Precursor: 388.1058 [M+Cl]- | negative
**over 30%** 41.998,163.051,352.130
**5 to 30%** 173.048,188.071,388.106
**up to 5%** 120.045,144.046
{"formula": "C19H19N3O4", "fragments": "352.130 C19H18N3O4-; 188.071 C11H10NO2-; 163.051 C8H7N2O2-; 144.046 C9H6NO-; 120.045 C7H6NO-; 41.998 CNO-", "diagnostic_ions": "41.998 = cyanate", "smiles": "COc1cccc(N2CC(NC(=O)c3cccc(C(N)=O)c3)CC2=O)c1", "instrument": "Orbitrap ID-X, MSn scans merged into one pseudo-MS2", "collision_energy": "stepped or merged NCE 20/30/40/60"}
